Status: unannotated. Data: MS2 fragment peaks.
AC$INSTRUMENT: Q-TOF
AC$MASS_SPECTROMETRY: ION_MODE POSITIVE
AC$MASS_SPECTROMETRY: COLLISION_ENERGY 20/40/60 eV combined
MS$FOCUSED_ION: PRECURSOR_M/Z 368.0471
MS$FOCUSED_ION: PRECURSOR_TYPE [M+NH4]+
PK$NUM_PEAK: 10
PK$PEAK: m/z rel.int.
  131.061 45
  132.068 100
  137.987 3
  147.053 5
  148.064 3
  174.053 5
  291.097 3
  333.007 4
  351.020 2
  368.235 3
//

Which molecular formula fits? C15H11ClN2O4S
Top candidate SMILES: CN(c1cccc(C#N)c1)S(=O)(=O)c1cc(C(=O)O)ccc1Cl
Title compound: 4-chloro-3-[(3-cyanophenyl)(methyl)sulfamoyl]benzoic acid
